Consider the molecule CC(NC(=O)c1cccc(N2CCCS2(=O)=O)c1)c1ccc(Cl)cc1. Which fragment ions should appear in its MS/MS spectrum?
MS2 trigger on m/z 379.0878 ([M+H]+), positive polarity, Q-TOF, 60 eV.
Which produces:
dominant [30-100%] | 103.0549 [C8H7+]; 139.0321
intermediate [5-30%] | 77.0394 [C6H5+]; 104.0515; 106.0659 [C7H8N+]; 117.0581 [C8H7N+]; 131.0607 [C8H7N2+]; 149.0710 [C8H9N2O+]; 224.0385 [C10H10NO3S+]
minor [0-5%] | 79.0546 [C6H7+]; 116.0495 [C8H6N+]; 132.0450 [C8H6NO+]; 132.0816 [C9H10N+]
Collision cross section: 189.9
